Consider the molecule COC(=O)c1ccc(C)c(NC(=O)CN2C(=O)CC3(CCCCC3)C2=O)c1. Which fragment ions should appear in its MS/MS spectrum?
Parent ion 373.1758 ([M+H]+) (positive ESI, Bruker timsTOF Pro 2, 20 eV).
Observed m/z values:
{"masses": [152.1077,180.1027,208.0976,341.1498,355.1650,373.1753],
 "heights": [7.3,100.0,39.9,43.5,4.8,13.2],
 "ion": ["C9H14NO+","C10H14NO2+","C11H14NO3+","C19H21N2O4+","C20H23N2O4+","C20H25N2O5+"]}
CCS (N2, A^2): 191.2
